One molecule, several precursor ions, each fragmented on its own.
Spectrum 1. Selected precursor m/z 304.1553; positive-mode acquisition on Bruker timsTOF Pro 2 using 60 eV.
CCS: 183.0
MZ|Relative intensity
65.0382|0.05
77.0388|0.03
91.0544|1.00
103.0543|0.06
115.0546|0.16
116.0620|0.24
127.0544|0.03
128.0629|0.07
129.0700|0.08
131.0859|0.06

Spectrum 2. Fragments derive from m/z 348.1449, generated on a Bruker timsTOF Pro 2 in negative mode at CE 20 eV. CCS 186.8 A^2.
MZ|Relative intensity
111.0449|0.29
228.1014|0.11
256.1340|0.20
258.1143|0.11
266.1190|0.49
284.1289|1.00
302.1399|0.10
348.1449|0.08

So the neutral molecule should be 303.1480 from 304.1553 as [M+H]+, 303.1467 from 348.1449 as [M+HCOO]-.
{"formula": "C17H21NO4", "fragments": "from the [M+H]+ precursor, 129.0700 C10H9+; 128.0629 C10H8+; 116.0620 C9H8+; 115.0546 C9H7+; 91.0544 C7H7+", "smiles": "O=C(NC1CC(c2ccccc2)C1)C1=CC(O)C(O)C(O)C1"}
